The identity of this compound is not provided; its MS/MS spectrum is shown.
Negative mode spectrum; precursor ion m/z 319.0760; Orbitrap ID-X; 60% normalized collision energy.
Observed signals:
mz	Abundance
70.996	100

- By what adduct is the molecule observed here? [M-H]-
- Composition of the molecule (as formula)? C15H16N2O4S
- Suggested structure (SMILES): COc1cc(C(=O)NCc2nc(C)c(C(=O)O)s2)ccc1C
